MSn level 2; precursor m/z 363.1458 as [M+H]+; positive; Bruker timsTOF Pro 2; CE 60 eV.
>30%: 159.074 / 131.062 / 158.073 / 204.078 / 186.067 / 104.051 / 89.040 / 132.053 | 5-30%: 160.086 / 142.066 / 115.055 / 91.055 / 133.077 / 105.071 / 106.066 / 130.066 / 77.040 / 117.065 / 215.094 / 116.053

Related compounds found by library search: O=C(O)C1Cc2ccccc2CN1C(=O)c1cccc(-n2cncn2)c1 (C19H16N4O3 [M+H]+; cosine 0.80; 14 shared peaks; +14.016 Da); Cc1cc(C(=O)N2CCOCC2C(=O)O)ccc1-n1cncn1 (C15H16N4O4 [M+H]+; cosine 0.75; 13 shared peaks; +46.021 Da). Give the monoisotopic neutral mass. 362.1379. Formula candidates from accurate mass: C20H18N4O3 (+1.7 ppm), C14H25F3O5S (+2.9 ppm), C12H22F4N4O2S (-4.0 ppm); 96 CHNOPSFCl formulas within 10 ppm. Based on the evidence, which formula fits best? C20H18N4O3. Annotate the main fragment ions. 186.067 C10H8N3O+; 158.073 C9H8N3+; 104.051 C7H6N+. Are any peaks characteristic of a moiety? 91.055 = benzyl/tropylium; 77.040 = phenyl. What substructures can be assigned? carboxylic acid; amide; benzene ring. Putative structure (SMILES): Cc1cc(-n2cncn2)ccc1C(=O)N1Cc2ccccc2CC1C(=O)O.
